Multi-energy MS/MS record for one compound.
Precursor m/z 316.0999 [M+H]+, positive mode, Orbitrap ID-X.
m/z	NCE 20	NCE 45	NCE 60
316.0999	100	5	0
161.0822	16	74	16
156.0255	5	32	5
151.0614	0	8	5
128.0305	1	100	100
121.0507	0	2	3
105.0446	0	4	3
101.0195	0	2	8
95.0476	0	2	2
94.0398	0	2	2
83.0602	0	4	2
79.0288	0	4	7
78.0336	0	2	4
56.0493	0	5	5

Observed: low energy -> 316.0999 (C15H12F2N5O+) base peak; high energy -> 128.0305 (C6H4F2N+) base peak.
Fragments: 161.0822 C8H9N4+, 156.0255 C7H4F2NO+, 128.0305 C6H4F2N+
Formula: C15H11F2N5O
Smiles: O=C(Nc1ccc(F)c(F)c1)c1ccc2nnc(C3CC3)n2n1
